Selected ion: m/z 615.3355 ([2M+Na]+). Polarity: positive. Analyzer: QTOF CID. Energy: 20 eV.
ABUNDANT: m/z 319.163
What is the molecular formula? C15H24N2O4
Major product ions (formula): 319.163 C15H24N2NaO4+
RDBE: 5
